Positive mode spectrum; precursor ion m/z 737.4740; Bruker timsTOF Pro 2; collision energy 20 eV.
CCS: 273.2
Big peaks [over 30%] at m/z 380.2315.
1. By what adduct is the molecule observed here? [2M+Na]+
2. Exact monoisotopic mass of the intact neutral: 357.2416
3. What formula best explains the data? C21H31N3O2
4. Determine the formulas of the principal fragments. 380.2315 C21H31N3NaO2+
